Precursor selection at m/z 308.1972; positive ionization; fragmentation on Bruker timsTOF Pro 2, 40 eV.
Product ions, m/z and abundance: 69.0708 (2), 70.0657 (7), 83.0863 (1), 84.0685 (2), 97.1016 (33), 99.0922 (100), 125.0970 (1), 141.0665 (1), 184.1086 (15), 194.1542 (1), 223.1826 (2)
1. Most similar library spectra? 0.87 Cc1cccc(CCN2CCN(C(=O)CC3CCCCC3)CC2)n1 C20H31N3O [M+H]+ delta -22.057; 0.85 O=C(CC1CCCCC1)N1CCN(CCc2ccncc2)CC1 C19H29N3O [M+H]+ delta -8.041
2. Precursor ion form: [M+H-NH3]+
3. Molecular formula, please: C16H28N4O3
4. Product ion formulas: 184.1086 C8H14N3O2+, 99.0922 C5H11N2+, 97.1016 C7H13+, 70.0657 C4H8N+
5. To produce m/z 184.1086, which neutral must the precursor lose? C8H12O
6. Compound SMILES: NC(=O)NC(=O)CCN1CCN(C(=O)CC2CCCCC2)CC1
